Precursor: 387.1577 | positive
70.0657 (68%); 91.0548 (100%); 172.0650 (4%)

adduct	[M+H]+
neutral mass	386.1510
formula	C20H23ClN4O2
precursor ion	C20H24ClN4O2+
groups	amide, benzene ring, pyrrolidine, pyrazole, aryl chloride
smiles	O=C(C1CCCN1C(=O)Cc1ccccc1)N1CCC(n2cc(Cl)cn2)C1
instrument	Bruker timsTOF Pro 2
collision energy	60 eV
ccs	182.9
